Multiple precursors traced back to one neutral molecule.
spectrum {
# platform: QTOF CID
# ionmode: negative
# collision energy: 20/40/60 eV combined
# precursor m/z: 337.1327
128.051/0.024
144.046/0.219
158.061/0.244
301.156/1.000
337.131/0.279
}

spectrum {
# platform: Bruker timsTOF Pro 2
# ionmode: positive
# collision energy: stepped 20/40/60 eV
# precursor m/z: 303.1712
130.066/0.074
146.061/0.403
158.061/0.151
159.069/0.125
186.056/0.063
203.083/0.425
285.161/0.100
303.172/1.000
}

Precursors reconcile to 302.1633 from 337.1327 as [M+Cl]-, 302.1639 from 303.1712 as [M+H]+.
1. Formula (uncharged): C17H22N2O3
2. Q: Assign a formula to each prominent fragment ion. from the [M+Cl]- precursor, 301.156 C17H21N2O3-; 158.061 C10H8NO-; 144.046 C9H6NO-
3. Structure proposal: CC(C)(O)C(C)(C)NC(=O)Cn1ccc(=O)c2ccccc21
4. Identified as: N-(3-hydroxy-2,3-dimethylbutan-2-yl)-2-(4-oxo-1,4-dihydroquinolin-1-yl)acetamide
